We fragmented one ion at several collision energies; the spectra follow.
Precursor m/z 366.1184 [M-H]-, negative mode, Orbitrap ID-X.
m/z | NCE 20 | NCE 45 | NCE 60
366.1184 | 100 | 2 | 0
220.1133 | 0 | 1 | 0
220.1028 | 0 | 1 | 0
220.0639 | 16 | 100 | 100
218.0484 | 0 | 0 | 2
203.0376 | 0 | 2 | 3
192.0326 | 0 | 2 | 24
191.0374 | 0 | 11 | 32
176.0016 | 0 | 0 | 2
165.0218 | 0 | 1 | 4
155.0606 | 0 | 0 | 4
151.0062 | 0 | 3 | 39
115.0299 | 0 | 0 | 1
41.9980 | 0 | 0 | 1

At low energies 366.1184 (C18H19ClF2N3O-) dominates the spectrum; 220.0639 (C11H11ClN3-) does so at high energies.
1. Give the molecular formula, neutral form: C18H20ClF2N3O
2. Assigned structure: O=C(C1CCC(F)(F)CC1)N1CCCC1c1nc2ccc(Cl)cc2[nH]1
